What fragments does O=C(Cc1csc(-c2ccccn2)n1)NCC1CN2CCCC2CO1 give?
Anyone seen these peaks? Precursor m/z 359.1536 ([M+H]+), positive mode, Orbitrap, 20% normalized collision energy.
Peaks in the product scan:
138.091[2]
140.107[7]
157.133[41]
203.027[44]
205.043[3]
359.153[100]
